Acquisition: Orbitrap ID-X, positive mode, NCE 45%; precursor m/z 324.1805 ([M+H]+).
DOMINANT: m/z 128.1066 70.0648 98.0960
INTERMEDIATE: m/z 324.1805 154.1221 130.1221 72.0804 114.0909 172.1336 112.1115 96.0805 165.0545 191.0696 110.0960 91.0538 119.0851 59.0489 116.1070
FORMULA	C17H25NO5
FRAGMENTS	154.1221 C9H16NO+; 130.1221 C7H16NO+; 128.1066 C7H14NO+; 98.0960 C6H12N+; 70.0648 C4H8N+
RDBE	6
SMILES	COC(=O)c1ccc(OCC(O)CN2CC(C)OC(C)C2)cc1
